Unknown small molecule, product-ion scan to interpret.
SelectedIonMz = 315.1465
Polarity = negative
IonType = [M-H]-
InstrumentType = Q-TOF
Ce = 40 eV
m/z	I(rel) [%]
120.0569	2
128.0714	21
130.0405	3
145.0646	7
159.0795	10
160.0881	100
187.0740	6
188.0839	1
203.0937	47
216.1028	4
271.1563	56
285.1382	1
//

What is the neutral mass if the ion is [M-H]-? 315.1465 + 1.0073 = 316.1538 Da.
A 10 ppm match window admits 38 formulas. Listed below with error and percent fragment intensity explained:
C16H20N4O3 +0.7 ppm, 100%
C10H21N8O2P +4.0 ppm, 97%
C14H25N2O4P -4.5 ppm, 99%
Since C16H20N4O3 explains more fragment intensity than any rival, it was chosen (+0.7 ppm, RDBE 9).
Assigned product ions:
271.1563 C15H19N4O-, loss of carbon dioxide (CO2)
203.0937 C10H11N4O-, loss of C6H8O2
160.0881 C9H10N3-, loss of C7H9NO3
128.0714 C6H10NO2-, loss of C10H9N3O
Annotated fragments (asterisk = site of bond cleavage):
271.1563 *C1(C)CCN(C(=O)c2c(C)nn3c(C)cc(C)nc23)C1
203.0937 *N(*)C(=O)c1c(C)nn2c(C)cc(C)nc12
160.0881 *c1c(C)nn2c(C)cc(C)nc12
128.0714 *N1CCC(C)(C(=O)O)C1
Pretty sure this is Cc1cc(C)n2nc(C)c(C(=O)N3CCC(C)(C(=O)O)C3)c2n1 - formula checks out as C16H20N4O3.
Isomers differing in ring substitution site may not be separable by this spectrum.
